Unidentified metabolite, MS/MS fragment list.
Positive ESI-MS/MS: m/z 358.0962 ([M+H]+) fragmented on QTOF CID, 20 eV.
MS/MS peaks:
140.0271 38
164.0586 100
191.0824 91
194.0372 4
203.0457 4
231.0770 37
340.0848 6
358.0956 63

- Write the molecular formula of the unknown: C18H16ClN3O3
- Proposed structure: O=C1COc2cc(NC3CCN(c4cccc(Cl)c4)C3=O)ccc2N1
